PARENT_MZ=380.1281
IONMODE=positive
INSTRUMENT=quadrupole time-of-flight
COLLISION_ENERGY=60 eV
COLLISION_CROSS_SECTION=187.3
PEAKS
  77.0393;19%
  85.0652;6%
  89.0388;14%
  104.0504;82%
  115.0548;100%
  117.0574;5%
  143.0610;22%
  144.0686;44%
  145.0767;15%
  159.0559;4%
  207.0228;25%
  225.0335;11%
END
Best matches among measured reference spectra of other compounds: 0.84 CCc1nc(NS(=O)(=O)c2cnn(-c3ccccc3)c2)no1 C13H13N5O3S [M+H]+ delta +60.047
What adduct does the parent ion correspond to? [M+H]+
Neutral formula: C17H21N3O5S
Assign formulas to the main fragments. 145.0767 C9H9N2+; 144.0686 C9H8N2+; 143.0610 C9H7N2+; 104.0504 C7H6N+; 77.0393 C6H5+
Please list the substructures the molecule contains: carboxylic acid; sulfonamide; benzene ring; pyrazole
Structure, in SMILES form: O=C(O)CCN(C1CCOCC1)S(=O)(=O)c1cnn(-c2ccccc2)c1
